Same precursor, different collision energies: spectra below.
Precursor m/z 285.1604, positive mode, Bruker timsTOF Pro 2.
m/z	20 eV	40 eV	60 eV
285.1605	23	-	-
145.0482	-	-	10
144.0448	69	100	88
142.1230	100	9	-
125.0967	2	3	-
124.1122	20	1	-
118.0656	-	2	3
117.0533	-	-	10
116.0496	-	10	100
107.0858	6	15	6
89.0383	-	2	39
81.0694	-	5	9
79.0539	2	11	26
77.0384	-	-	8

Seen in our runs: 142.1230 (C8H16NO+) tops the low-energy scan, 116.0496 (C8H6N+) tops the high-energy scan.
{"adduct": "[M+H]+", "fragments": "144.0448 C9H6NO+, 142.1230 C8H16NO+, 124.1122 C8H14N+, 116.0496 C8H6N+, 107.0858 C8H11+, 89.0383 C7H5+, 79.0539 C6H7+", "formula": "C17H20N2O2", "smiles": "O=C(NC1C2CCC(C2)C1CO)c1c[nH]c2ccccc12", "name": "N-[3-(hydroxymethyl)bicyclo[2.2.1]heptan-2-yl]-1H-indole-3-carboxamide"}
